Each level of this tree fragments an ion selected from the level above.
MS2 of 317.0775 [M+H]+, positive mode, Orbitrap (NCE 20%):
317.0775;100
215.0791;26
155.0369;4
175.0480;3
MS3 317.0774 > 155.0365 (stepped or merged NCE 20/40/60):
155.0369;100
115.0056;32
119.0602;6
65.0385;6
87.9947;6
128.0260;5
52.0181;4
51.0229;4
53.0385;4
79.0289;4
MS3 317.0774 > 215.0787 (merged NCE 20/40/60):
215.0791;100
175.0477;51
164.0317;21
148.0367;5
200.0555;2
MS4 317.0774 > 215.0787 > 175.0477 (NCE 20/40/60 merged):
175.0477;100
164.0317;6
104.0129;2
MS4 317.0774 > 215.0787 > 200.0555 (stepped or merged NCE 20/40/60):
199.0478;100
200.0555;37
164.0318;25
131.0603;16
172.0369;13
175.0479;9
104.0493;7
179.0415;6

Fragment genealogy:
C13H13ClF3N4+ -(C6H5F3N2)-> C7H8ClN2+
C13H13ClF3N4+ -(C3H3ClN2)-> C10H10F3N2+ -(C3H4)-> C7H6F3N2+
C13H13ClF3N4+ -(C3H3ClN2)-> C10H10F3N2+ -(CH3)-> C9H7F3N2+
Q: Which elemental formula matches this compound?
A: C13H12ClF3N4
Q: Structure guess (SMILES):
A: c1cc(C(F)(F)F)cnc1N1CC(Cn2cc(Cl)cn2)C1
